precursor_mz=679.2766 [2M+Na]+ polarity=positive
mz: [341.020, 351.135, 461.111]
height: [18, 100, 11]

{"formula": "C18H20N2O4", "instrument": "Bruker timsTOF Pro 2", "collision_energy": "40 eV", "ccs": "239.8"}
